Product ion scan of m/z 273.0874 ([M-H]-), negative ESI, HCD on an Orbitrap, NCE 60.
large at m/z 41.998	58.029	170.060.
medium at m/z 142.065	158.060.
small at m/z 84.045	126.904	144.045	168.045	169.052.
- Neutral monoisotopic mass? 274.0954
- State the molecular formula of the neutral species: C14H14N2O4
- Are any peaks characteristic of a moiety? 41.998 = cyanate
- SMILES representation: CC(=O)NC(Cc1cc(=O)[nH]c2ccccc12)C(=O)O
